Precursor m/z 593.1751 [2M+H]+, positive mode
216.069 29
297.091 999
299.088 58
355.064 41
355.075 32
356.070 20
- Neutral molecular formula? C13H16N2O4S
- Deduced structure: C#CCNC(=O)NCCOc1ccc(S(C)(=O)=O)cc1
- Which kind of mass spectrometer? Bruker timsTOF Pro 2
- Which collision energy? 20 eV
- CCS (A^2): 219.7
